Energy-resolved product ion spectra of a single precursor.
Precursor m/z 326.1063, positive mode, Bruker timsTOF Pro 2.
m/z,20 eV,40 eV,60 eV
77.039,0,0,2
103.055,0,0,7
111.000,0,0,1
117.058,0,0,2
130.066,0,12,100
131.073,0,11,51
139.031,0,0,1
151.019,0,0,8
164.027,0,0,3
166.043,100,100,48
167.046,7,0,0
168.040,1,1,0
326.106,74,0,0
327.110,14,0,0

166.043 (C9H9ClN+) rules the low-energy spectrum, and 130.066 (C9H8N+) rules the high-energy one.
{"adduct": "[M+H]+", "fragments": "166.043 C9H9ClN+, 131.073 C9H9N+, 130.066 C9H8N+", "formula": "C18H16ClN3O", "smiles": "Cn1c(CN2CCc3c(Cl)cccc32)nc2ccccc2c1=O"}
